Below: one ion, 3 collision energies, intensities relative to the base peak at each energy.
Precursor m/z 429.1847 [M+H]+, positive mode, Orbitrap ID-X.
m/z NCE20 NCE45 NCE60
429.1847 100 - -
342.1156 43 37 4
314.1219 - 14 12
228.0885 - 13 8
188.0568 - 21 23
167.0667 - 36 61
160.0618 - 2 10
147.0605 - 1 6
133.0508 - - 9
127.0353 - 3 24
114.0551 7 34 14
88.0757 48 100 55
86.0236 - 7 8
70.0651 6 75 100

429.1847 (C21H23F2N6O2+) rules the low-energy spectrum, and 70.0651 (C4H8N+) rules the high-energy one.
Q: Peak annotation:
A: 342.1156 C17H14F2N5O+, 314.1219 C16H14F2N5+, 228.0885 C11H10N5O+, 188.0568 C8H6N5O+, 167.0667 C10H9F2+, 127.0353 C7H5F2+, 114.0551 C5H8NO2+, 88.0757 C4H10NO+
Q: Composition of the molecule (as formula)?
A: C21H22F2N6O2
Q: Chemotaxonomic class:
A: Organoheterocyclic compounds > Pyrrolidines > Phenylpyrrolidines
Q: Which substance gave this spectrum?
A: Larotrectinib
Q: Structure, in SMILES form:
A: C1(c2cc(F)ccc2F)CCCN1c1ccn2ncc(NC(=O)N3CCC(O)C3)c2n1
